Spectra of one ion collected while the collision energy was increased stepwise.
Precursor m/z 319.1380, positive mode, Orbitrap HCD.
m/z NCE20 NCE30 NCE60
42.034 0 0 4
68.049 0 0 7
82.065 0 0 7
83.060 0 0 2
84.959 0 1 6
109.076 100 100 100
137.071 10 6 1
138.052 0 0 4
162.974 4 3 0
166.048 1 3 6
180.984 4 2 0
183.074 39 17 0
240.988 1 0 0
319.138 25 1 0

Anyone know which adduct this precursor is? [M+H]+. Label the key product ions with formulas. 183.074 C6H10F3N2O+, 109.076 C6H9N2+. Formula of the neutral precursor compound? C13H17F3N4O2. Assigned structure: CC(C(=O)N1CC(C(N)=O)C(C(F)(F)F)C1)c1cnn(C)c1. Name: rac-(3R,4R)-1-[2-(1-methyl-1H-pyrazol-4-yl)propanoyl]-4-(trifluoromethyl)pyrrolidine-3-carboxamide.
